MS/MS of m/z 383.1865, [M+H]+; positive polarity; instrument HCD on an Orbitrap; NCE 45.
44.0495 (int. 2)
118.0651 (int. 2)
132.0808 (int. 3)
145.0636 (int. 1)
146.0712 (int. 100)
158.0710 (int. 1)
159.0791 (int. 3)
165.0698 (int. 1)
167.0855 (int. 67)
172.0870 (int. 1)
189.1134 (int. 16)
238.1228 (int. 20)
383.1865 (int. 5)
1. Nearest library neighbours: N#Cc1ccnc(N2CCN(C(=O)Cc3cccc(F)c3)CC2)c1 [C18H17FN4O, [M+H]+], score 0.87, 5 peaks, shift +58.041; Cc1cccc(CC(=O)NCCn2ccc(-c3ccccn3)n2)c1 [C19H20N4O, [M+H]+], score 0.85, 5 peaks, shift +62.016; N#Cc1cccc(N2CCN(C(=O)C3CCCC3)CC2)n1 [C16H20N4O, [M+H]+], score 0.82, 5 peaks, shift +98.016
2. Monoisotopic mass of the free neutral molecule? 382.1794
3. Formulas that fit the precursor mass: C24H22N4O (-0.4 ppm), C10H25F3N6O6 (+1.2 ppm), C9H20F6N10 (+4.1 ppm); 39 CHNOPSFCl formulas within 5 ppm
4. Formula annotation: C24H22N4O
5. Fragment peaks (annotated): 238.1228 C16H16NO+, 189.1134 C10H13N4+, 167.0855 C13H11+, 146.0712 C8H8N3+, 132.0808 C9H10N+
6. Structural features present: amide, benzene ring, pyridine, pyrazole
7. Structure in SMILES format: c1nn(CCNC(=O)C(c2ccccc2)c2ccccc2)cc1-c1cccnc1
